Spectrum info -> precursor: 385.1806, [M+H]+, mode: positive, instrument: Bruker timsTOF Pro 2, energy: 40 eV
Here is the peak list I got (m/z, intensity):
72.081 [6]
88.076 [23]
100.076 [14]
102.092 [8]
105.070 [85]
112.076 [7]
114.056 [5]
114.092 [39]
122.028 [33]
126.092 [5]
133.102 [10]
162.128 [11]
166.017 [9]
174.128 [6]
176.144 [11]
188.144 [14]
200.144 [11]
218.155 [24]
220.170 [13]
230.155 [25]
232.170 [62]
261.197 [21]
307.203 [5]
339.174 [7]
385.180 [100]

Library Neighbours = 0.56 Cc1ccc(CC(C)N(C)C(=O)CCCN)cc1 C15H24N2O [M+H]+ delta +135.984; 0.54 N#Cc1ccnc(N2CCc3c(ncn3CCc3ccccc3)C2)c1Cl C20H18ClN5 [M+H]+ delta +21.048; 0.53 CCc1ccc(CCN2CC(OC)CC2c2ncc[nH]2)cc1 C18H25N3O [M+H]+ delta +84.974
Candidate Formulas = C17H34FO2PS2 (+3.0 ppm), C18H28N2O5S (+3.7 ppm), C24H21FN4 (-4.4 ppm); 89 CHNOPSFCl formulas within 10 ppm
Formula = C18H28N2O5S
Fragments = 232.170 C15H22NO+; 114.092 C6H12NO+; 105.070 C8H9+
Diagnostic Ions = 100.076 = methylene-morpholinium
Rdbe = 6
Groups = carboxylic acid; tertiary amine; sulfonamide; benzene ring; morpholine
Smiles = Cc1ccccc1CCCN1CCOC(CN(CC(=O)O)S(C)(=O)=O)C1
Name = 2-[N-({4-[3-(2-methylphenyl)propyl]morpholin-2-yl}methyl)methanesulfonamido]acetic acid
